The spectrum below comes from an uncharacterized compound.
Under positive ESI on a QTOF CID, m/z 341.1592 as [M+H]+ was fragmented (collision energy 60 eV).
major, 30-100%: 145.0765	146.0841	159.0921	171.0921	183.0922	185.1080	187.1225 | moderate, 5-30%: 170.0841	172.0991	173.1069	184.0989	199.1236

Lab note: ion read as [M+H]+, so M = 341.1592 - 1.0073 = 340.1519 Da.
Accurate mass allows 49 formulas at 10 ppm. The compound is C16H19F3N4O (+2.4 ppm, 8 rings plus double bonds).
Main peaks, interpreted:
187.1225 C12H15N2+, loss of C4H5F3N2O
183.0922 C12H11N2+, loss of C4H9F3N2O
171.0921 C11H11N2+, loss of C5H9F3N2O
170.0841 C11H10N2+, loss of C5H10F3N2O
159.0921 C10H11N2+, loss of C6H9F3N2O
146.0841 C9H10N2+, loss of C7H10F3N2O
145.0765 C9H9N2+, loss of C7H11F3N2O
Explained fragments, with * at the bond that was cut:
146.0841 *C(*)c1nc2cc(C)ccc2[nH]1
145.0765 *C(*)c1nc2cc(C)ccc2[nH]1
Taken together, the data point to Cc1ccc2[nH]c(C3CCCN(C(=O)NCC(F)(F)F)C3)nc2c1 (C16H19F3N4O).
